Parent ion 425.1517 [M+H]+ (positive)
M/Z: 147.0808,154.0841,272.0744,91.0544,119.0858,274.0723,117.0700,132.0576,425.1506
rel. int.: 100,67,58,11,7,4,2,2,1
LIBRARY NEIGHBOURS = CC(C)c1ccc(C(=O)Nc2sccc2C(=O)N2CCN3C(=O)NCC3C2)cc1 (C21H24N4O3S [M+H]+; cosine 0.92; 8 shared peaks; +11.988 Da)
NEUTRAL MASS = 424.1432
FORMULA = C21H23F3N2O2S
FRAGMENTS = 272.0744 C15H14NO2S+; 154.0841 C6H11F3N+; 147.0808 C10H11O+; 119.0858 C9H11+; 91.0544 C7H7+
RDBE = 10
SMILES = CC(C)c1ccc(C(=O)Nc2sccc2C(=O)N2CCCC(C(F)(F)F)C2)cc1
NAME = 4-(propan-2-yl)-N-{3-[3-(trifluoromethyl)piperidine-1-carbonyl]thiophen-2-yl}benzamide
INSTRUMENT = Bruker timsTOF Pro 2
COLLISION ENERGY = stepped 20/40/60 eV
CCS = 200.2
